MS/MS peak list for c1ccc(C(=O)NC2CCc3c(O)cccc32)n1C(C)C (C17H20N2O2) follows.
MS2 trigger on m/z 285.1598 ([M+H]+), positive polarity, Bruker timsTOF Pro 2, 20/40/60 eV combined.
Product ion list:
tall, over 30% | 105.0708; 133.0656
medium, 5 to 30% | 77.0397; 94.0302; 103.0553; 111.0559; 153.1030
CCS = 169.2
